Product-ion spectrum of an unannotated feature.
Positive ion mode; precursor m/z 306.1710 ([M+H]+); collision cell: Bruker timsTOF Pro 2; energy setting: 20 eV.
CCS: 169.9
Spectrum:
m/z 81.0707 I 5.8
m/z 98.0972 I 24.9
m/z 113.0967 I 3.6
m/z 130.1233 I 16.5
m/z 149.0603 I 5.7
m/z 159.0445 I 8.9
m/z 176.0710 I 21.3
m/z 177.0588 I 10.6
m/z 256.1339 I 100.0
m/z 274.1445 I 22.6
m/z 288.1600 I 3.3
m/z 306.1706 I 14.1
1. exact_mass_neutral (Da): 305.1627
2. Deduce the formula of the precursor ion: C17H24NO4+
3. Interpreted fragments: 274.1445 C16H20NO3+, 256.1339 C16H18NO2+, 177.0588 C13H7N+, 176.0710 C10H10NO2+, 159.0445 C10H7O2+, 130.1233 C7H16NO+, 98.0972 C6H12N+, 81.0707 C6H9+
4. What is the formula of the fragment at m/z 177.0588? C13H7N+
5. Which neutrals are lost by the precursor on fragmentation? CH4O (methanol) to 274.1445
6. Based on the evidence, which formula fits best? C17H23NO4
7. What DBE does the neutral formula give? 7
8. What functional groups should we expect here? carboxylic acid, amide, methoxy, benzene ring
9. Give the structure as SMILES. COC1CCCCC1NC(=O)CCc1ccccc1C(=O)O
